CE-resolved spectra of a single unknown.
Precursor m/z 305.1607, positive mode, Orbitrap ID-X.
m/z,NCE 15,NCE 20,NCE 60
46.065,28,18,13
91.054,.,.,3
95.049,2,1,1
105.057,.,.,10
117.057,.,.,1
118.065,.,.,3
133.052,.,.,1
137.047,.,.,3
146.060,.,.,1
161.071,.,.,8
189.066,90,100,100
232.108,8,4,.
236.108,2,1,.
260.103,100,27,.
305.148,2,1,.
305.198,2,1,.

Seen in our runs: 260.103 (C13H14N3O3+) tops the low-energy scan, 189.066 (C10H9N2O2+) tops the high-energy scan.
ADDUCT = [M+H]+
FRAGMENTS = 260.103 C13H14N3O3+, 189.066 C10H9N2O2+, 46.065 C2H8N+
FORMULA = C15H20N4O3
SMILES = CC(NC(=O)c1ccc(N2CCNC2=O)cc1)C(=O)N(C)C
